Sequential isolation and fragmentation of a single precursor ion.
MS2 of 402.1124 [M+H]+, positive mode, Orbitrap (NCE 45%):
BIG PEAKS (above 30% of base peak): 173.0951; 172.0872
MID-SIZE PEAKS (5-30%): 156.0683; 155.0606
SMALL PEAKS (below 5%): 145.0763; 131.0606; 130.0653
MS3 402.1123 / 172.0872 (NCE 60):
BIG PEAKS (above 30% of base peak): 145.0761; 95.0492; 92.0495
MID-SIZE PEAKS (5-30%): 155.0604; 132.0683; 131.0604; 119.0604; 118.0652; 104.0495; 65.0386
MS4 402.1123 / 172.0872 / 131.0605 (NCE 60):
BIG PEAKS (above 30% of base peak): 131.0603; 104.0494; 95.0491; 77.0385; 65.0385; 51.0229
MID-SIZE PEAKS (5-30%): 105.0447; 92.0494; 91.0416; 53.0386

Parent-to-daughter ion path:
C19H20N3O5S+, minus C9H10O5S gives C10H10N3+, minus C2H3N gives C8H7N2+
1. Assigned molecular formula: C19H19N3O5S
2. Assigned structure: COC(=O)c1ccc(S(=O)(=O)Nc2cc(C)nn2-c2ccccc2)cc1OC
